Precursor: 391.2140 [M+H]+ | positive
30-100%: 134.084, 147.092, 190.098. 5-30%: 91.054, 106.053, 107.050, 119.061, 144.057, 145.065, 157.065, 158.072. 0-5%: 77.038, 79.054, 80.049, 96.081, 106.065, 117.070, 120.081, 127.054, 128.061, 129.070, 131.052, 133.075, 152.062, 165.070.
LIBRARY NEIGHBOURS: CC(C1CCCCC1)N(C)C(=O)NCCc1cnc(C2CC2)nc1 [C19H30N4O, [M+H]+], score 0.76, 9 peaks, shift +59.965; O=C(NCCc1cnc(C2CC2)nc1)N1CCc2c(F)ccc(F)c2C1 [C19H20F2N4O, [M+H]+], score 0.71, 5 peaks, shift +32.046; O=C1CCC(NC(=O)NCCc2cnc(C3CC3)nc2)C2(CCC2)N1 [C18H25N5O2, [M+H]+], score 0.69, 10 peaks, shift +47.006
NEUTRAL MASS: 390.2056
FORMULA: C23H26N4O2
FRAGMENTS: 190.098 C10H12N3O+, 158.072 C9H8N3+, 157.065 C11H9O+, 147.092 C9H11N2+, 145.065 C10H9O+, 144.057 C8H6N3+, 134.084 C8H10N2+, 107.050 C7H7O+
DIAGNOSTIC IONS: 91.054 = benzyl/tropylium
SMILES: O=C(NCCc1cnc(C2CC2)nc1)N1CCC2(C=Cc3ccccc3O2)CC1
NAME: N-[2-(2-cyclopropylpyrimidin-5-yl)ethyl]spiro[chromene-2,4'-piperidine]-1'-carboxamide
INSTRUMENT: Bruker timsTOF Pro 2
COLLISION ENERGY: 60 eV
CCS: 192.0
